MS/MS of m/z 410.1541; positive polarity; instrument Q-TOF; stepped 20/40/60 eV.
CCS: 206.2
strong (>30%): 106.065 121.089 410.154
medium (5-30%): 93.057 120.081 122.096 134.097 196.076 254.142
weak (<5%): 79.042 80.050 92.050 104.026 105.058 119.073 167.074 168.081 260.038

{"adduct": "[M+H]+", "formula": "C22H23N3O3S", "groups": "amide, aniline nitrogen, sulfonamide, benzene ring, pyridine", "name": "N-[2-methyl-2-(pyridin-4-yl)propyl]-4-(phenylsulfamoyl)benzamide", "smiles": "CC(C)(CNC(=O)c1ccc(S(=O)(=O)Nc2ccccc2)cc1)c1ccncc1"}
